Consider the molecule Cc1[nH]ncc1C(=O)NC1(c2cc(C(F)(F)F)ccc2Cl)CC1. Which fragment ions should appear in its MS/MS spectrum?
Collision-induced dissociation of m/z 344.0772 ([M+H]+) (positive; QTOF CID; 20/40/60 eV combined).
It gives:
# 30-100%
109.041
# 5-30%
236.045 180.062
# 0-5%
344.078 164.043 82.029 115.055
